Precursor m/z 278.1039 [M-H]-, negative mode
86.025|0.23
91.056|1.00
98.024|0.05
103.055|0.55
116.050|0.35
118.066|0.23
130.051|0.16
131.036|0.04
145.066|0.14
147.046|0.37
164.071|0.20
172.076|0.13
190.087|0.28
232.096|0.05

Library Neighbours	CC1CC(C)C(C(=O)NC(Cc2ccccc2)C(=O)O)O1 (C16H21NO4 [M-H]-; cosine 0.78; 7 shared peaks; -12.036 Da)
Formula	C14H17NO5
Fragments	190.087 C11H12NO2-; 147.046 C9H7O2-; 116.050 C8H6N-; 103.055 C8H7-; 91.056 C7H7-
Groups	carboxylic acid; amide; benzene ring
Smiles	O=C(O)C(Cc1ccccc1)NC(=O)C1COCCO1
Name	(2S)-2-[(1,4-dioxan-2-yl)formamido]-3-phenylpropanoic acid
Instrument	Bruker timsTOF Pro 2
Collision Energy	40 eV
Ccs	166.5
